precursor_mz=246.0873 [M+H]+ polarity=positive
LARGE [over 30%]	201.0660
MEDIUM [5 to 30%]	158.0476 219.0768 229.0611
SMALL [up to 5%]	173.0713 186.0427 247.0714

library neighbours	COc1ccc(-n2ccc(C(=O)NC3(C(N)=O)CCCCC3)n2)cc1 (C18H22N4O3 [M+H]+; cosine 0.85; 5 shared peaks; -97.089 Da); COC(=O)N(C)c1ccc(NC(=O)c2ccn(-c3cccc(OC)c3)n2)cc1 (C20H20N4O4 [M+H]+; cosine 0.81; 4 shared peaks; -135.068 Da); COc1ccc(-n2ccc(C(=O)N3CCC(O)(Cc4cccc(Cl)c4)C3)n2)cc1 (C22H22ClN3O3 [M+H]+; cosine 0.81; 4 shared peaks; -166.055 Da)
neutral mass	245.0800
formula	C12H11N3O3
fragments	229.0611 C12H9N2O3+; 201.0660 C11H9N2O2+; 186.0427 C10H6N2O2+; 158.0476 C9H6N2O+
class	Pyridines and derivatives / Bipyridines and oligopyridines
name	Dipyrimicin B
smiles	COc1cc(C(N)=O)nc(-c2ccccn2)c1O
instrument	Orbitrap ID-X
collision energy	NCE 30%
